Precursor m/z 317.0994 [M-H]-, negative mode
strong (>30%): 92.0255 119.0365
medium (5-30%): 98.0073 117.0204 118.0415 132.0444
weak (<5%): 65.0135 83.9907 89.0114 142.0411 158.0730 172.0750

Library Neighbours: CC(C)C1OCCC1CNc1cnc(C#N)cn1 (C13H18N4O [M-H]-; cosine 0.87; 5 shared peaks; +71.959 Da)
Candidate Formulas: C14H15FN6S (+1.2 ppm), C10H24Cl2N4OS (+5.9 ppm), C11H21F2O6P (+7.2 ppm), C14H10N10 (-7.3 ppm); 61 CHNOPSFCl formulas within 10 ppm
Formula: C14H15FN6S
Precursor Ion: C14H14FN6S-
Fragments: 119.0365 C5H3N4-, 117.0204 C5HN4-, 92.0255 C4H2N3-
Rdbe: 10
Smiles: N#Cc1cnc(NCC2CC(F)CN2Cc2nccs2)cn1
Instrument: Bruker timsTOF Pro 2
Collision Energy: 60 eV
Ccs: 174.5
